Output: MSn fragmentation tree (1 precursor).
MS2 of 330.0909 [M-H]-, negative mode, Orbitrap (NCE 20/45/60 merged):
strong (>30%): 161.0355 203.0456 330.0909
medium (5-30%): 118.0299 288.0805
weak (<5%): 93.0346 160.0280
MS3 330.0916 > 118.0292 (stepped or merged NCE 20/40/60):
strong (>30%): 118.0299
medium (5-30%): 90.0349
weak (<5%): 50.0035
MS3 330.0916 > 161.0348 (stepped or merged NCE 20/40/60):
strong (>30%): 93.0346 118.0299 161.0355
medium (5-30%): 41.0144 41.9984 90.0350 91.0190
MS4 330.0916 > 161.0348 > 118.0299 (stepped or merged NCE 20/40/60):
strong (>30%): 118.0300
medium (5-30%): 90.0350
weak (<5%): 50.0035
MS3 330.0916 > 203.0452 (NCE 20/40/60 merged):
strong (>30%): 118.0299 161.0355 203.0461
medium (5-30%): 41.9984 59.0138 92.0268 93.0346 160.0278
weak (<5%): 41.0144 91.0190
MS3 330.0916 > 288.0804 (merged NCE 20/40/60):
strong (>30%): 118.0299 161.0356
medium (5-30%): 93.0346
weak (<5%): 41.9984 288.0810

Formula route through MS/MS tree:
C16H16N3O3S- -(C9H12N2O2S)-> C7H4NO-
C16H16N3O3S- -(C2H2O)-> C14H14N3O2S-
1. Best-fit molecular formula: C16H17N3O3S
2. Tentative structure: c1(C2CCCC2)nnc(NC(=O)c2cccc(OC(C)=O)c2)s1
